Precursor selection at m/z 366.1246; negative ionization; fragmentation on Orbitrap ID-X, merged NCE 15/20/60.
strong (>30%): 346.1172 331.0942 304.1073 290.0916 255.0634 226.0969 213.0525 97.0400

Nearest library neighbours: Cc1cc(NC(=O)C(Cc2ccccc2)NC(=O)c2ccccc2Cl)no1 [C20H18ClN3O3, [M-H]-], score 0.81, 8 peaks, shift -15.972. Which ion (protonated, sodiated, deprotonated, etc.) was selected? [M-H]-. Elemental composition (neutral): C20H18FN3O3. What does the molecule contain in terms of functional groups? amide, benzene ring, aryl fluoride. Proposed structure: Cc1cc(NC(=O)C(Cc2ccccc2)NC(=O)c2ccccc2F)no1.
